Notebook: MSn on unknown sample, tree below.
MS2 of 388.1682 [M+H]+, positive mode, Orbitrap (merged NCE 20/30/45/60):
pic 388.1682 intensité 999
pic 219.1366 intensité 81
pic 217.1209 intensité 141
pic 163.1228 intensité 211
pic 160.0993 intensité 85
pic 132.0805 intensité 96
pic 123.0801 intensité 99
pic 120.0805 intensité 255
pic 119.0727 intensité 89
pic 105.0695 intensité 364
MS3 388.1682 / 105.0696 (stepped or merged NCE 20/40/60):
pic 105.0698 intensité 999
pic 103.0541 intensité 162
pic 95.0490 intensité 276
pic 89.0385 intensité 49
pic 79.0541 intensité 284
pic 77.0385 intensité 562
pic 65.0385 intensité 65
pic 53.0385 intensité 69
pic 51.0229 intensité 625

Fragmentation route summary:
C20H26N3O3S+, minus C12H17N3O3S gives C8H9+
1. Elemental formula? C20H25N3O3S
2. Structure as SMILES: Cc1ccc(C)c(S(=O)(=O)NCC(=O)N2CCN(c3ccccc3)CC2)c1
